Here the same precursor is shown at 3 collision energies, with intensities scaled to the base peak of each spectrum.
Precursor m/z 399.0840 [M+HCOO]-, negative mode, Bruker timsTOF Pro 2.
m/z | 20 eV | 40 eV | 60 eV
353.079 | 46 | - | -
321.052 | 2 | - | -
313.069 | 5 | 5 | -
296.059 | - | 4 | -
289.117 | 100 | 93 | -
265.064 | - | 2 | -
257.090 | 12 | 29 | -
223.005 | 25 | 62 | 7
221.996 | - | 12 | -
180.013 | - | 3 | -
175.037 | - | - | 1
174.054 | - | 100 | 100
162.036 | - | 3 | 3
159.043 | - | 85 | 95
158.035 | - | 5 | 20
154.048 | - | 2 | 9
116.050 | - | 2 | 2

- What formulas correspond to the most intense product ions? 353.079 C13H16F3N2O4S-; 159.043 C8H6F3-; 158.035 C8H5F3-
- Candidate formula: C13H17F3N2O4S
- Write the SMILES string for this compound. FC(F)(F)c1cc(S(=O)(=O)N(CCOC)CC(N)=O)ccc1C
